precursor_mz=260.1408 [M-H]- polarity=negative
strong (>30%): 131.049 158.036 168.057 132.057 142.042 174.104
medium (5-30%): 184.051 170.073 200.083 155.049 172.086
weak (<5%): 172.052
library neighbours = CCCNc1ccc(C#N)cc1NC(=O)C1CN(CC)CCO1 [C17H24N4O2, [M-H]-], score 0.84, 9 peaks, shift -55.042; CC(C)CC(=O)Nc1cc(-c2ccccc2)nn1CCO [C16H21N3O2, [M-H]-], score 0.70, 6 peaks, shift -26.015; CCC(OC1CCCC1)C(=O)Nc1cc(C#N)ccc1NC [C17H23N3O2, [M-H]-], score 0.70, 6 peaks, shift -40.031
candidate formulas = C7H19N9S (-1.3 ppm), C14H19N3O2 (+1.3 ppm), C9H20ClN7 (+4.6 ppm), C13H24ClNO2 (-5.7 ppm), C9H19F4N3O (+6.3 ppm); 8 CHNOPSFCl formulas within 10 ppm
formula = C14H19N3O2
rdbe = 7
groups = amide, methoxy, aniline nitrogen, nitrile, benzene ring
smiles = c1cc(C#N)cc(NC(=O)C(C)OC)c1NCCC
instrument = Bruker timsTOF Pro 2
collision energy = 40 eV
ccs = 165.4
